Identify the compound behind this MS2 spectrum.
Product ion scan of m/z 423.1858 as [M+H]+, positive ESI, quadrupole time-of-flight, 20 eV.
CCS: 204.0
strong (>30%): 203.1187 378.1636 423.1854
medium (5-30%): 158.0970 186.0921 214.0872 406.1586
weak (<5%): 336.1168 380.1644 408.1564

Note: [M+H]+ assumed; M = 423.1858 - 1.0073 = 422.1785 Da.
Got 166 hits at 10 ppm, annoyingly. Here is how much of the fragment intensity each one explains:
C18H29F2N2O5P +0.7 ppm, 99%
C18H21F3N8O -1.2 ppm, 99%
C20H24F6N2O -1.8 ppm, 99%
C17H25F3N4O5 +1.9 ppm, 99%
C23H26N4O2S +2.1 ppm, 99%
Coverage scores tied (C23H26N4O2S, C18H21F3N8O); formula set to C23H26N4O2S (+2.1 ppm, RDBE 13).
Key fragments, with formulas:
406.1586 C23H24N3O2S+, loss of ammonia (H3N)
378.1636 C22H24N3OS+, loss of formamide (or NH3 + CO) (CH3NO)
214.0872 C13H12NO2+, loss of C10H15N3S
203.1187 C12H15N2O+, loss of C11H12N2OS
186.0921 C12H12NO+, loss of C11H15N3OS
Substructures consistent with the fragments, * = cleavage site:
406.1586 *C(=O)C1CC(C)N(CC(=O)Nc2sc3c(c2C#N)CCCCC3)c2ccccc21
378.1636 *C1CC(C)N(CC(=O)Nc2sc3c(c2C#N)CCCCC3)c2ccccc21
214.0872 *C(=O)CN1c2ccccc2C(C(*)=O)CC1C
203.1187 *CN1c2ccccc2C(C(N)=O)CC1C
Best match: CC1CC(C(N)=O)c2ccccc2N1CC(=O)Nc1sc2c(c1C#N)CCCCC2 [C23H26N4O2S]
